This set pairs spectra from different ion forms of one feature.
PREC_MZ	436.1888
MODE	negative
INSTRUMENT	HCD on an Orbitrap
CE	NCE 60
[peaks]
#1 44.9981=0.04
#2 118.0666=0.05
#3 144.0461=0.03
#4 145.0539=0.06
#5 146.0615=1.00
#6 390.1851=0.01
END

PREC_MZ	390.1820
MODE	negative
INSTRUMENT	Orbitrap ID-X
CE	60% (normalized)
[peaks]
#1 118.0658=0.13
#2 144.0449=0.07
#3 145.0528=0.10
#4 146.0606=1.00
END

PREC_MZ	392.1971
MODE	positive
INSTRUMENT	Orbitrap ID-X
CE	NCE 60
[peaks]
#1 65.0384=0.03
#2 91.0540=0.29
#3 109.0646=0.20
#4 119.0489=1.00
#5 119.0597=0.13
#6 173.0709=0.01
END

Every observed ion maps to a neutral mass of 391.1906 from 436.1888 as [M+HCOO]-; 391.1893 from 390.1820 as [M-H]-; 391.1898 from 392.1971 as [M+H]+.
Q: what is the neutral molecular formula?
C23H25N3O3
Dominant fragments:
from the [M+HCOO]- precursor, 146.0615 C9H8NO-; 145.0539 C9H7NO-; 144.0461 C9H6NO-; 118.0666 C8H8N-
Can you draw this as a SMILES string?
Cc1ccc(C(=O)N2CCC(NC(=O)Cc3ccc4c(c3)NC(=O)C4)CC2)cc1
